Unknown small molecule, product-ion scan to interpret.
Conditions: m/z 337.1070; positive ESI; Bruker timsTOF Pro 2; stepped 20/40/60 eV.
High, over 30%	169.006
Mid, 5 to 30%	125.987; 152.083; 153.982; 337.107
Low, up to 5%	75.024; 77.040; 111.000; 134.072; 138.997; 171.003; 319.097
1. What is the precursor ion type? [M+H]+
2. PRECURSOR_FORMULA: C15H18ClN4O3+
3. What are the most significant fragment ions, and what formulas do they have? 169.006 C8H6ClO2+; 111.000 C6H4Cl+
4. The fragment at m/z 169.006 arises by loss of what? C7H12N4O
5. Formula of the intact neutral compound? C15H17ClN4O3
6. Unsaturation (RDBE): 9
7. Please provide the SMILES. COc1cccc(Cl)c1C(=O)NCC1CCC(c2ncn[nH]2)O1
8. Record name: 2-chloro-6-methoxy-N-{[(2R,5S)-5-(1H-1,2,4-triazol-5-yl)oxolan-2-yl]methyl}benzamide
